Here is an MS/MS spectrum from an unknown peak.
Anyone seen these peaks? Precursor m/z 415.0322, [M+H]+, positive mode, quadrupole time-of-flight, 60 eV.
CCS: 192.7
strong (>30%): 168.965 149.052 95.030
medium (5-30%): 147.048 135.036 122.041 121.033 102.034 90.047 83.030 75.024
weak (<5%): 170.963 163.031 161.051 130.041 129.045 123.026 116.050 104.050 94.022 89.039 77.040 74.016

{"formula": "C17H12BrFN6O", "smiles": "Fc1ccccc1-c1noc(Cn2nnnc2Cc2ccc(Br)cc2)n1"}
